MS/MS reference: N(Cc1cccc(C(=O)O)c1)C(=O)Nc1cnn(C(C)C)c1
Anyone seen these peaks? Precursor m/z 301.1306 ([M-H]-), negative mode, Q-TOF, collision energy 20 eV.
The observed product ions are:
strong (>30%): 176.0352 215.0937 301.1299
medium (5-30%): 124.0876 132.0449
weak (<5%): 104.0493 108.0563 150.0547
